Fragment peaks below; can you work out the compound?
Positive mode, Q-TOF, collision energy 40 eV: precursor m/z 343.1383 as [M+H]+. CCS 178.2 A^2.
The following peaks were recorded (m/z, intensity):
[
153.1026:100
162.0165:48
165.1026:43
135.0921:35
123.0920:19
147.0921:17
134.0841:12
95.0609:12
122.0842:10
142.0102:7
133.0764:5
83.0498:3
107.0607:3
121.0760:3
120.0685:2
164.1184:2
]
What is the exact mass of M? 342.1304
Precursor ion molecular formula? C15H18F3N4O2+
Peak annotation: 165.1026 C9H13N2O+, 162.0165 C6H3F3NO+, 153.1026 C8H13N2O+, 135.0921 C8H11N2+, 123.0920 C7H11N2+
Interpret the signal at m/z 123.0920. C7H11N2+
Neutral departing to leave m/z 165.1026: C6H5F3N2O
What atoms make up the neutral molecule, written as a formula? C15H17F3N4O2
Unsaturation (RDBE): 8
What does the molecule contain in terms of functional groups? amide, imidazole, trifluoromethyl
Structure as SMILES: Cn1ccnc1C1OCCC1CNC(=O)c1c[nH]c(C(F)(F)F)c1
